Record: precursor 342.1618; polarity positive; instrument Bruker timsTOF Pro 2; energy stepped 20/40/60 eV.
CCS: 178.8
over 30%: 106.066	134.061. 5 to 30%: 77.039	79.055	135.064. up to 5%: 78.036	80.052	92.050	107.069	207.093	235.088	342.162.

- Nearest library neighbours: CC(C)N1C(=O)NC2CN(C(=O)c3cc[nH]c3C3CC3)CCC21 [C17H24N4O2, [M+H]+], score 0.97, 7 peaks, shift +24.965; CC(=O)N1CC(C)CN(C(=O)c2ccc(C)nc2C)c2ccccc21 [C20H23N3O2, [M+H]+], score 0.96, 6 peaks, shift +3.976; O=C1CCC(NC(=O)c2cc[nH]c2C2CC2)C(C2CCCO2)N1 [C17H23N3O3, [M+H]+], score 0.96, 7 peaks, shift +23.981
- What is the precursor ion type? [M+H]+
- Which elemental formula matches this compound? C19H20FN3O2
- Molecular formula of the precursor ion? C19H21FN3O2+
- SMILES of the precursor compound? CN(C(=O)c1cccn1C1CC1)C1CCN(c2ccccc2F)C1=O
